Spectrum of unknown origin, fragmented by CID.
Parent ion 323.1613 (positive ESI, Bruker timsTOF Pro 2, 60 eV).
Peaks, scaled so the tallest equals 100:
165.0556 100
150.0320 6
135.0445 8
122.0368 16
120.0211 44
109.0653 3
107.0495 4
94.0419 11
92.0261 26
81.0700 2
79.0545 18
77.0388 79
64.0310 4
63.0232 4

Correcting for [M+H]+, the parent compound comes out at 323.1613 - 1.0073 = 322.1540 Da.
Of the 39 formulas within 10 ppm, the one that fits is C16H22N2O5 (+3.6 ppm, RDBE 7).
Fragment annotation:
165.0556 C9H9O3+, loss of C7H14N2O2
122.0368 C7H6O2+, loss of C9H17N2O3
120.0211 C7H4O2+, loss of C9H19N2O3
94.0419 C6H6O+, loss of C10H17N2O4
92.0261 C6H4O+, loss of C10H19N2O4
79.0545 C6H7+, loss of C10H16N2O5
77.0388 C6H5+, loss of C10H18N2O5; phenyl
In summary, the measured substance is C(N)(=O)C1(COC)CCCN1Cc1cc(OC)c2c(c1)OCO2, of composition C16H22N2O5.
